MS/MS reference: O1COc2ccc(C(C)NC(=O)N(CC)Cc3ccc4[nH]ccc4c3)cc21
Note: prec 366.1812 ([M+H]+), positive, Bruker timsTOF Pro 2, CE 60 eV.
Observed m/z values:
strong (>30%): 91.0548 [C7H7+] 119.0497 [C8H7O+] 130.0659 [C9H8N+] 149.0605 [C9H9O2+]
medium (5-30%): 103.0546 [C8H7+]
weak (<5%): 77.0393 [C6H5+]
CCS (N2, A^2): 184.6
